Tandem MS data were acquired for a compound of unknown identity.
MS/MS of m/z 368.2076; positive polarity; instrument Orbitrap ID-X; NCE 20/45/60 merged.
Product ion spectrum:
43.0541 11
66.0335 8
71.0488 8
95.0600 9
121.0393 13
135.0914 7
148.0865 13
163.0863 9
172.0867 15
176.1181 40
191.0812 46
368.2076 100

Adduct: [M+H]+
Neutral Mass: 367.2008
Fragments: 191.0812 C10H11N2O2+; 176.1181 C10H14N3+; 172.0867 C10H10N3+
Formula: C20H25N5O2
Groups: amide, aniline nitrogen, pyridine, piperidine
Smiles: CC(C)C(=O)Nc1cc(C(=O)Nc2cccnc2N2CCCCC2)ccn1
